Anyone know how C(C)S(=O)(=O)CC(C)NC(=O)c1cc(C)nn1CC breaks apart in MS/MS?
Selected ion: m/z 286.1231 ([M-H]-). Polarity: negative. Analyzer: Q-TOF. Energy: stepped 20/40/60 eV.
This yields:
286.1237:11 152.0818:5 107.0176:22 93.0022:100 78.9862:30 63.9633:39
CCS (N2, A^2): 168.0
